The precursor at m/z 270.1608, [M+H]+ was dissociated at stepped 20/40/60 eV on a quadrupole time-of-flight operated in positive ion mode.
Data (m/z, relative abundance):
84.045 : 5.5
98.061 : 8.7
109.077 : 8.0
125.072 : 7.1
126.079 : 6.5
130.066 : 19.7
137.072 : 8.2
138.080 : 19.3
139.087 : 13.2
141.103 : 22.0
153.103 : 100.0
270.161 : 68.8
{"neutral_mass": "269.1528", "formula": "C16H19N3O", "groups": "methoxy; aniline nitrogen; benzene ring; pyrazole; alkyne", "smiles": "C#Cc1cccc(NCc2c(CC)nn(C)c2OC)c1"}
